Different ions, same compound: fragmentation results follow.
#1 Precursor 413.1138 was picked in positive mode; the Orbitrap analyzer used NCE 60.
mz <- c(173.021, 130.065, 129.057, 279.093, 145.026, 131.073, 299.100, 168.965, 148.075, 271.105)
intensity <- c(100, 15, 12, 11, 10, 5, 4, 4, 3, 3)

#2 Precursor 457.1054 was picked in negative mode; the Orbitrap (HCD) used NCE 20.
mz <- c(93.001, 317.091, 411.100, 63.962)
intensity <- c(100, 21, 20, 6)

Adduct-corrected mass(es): 412.1065 from 413.1138 as [M+H]+, 412.1072 from 457.1054 as [M+HCOO]-.
Write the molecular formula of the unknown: C19H19F3N2O3S. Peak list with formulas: from the [M+HCOO]- precursor, 411.100 C19H18F3N2O3S-, 317.091 C17H12F3N2O-, 93.001 C2H5O2S-, 63.962 O2S-. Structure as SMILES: CCS(=O)(=O)N1CCCc2cc(NC(=O)c3ccccc3C(F)(F)F)ccc21. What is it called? N-[1-(ethanesulfonyl)-1,2,3,4-tetrahydroquinolin-6-yl]-2-(trifluoromethyl)benzamide.
